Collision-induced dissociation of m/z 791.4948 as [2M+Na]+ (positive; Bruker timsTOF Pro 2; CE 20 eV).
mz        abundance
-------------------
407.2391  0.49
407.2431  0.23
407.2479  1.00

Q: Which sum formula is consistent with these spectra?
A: C22H32N4O2
